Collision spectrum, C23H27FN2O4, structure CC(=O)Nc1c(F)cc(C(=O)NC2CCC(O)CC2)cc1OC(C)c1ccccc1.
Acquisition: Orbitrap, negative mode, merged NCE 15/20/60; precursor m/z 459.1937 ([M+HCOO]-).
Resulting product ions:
44.9977/138
266.1060/373
267.1137/34
288.1106/87
293.0929/658
308.1163/581
393.1793/64
413.1865/1000
